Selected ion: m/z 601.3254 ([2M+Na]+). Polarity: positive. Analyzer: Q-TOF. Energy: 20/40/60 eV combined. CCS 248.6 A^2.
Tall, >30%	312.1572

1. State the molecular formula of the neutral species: C17H23NO3
2. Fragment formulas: 312.1572 C17H23NNaO3+
